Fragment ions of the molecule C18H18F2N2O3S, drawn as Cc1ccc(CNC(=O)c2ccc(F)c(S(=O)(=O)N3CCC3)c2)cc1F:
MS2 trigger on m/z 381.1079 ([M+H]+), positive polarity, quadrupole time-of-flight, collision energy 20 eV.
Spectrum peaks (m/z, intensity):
123.0613 [999];
242.0283 [155] C10H9FNO3S+;
381.1086 [468] C18H19F2N2O3S+
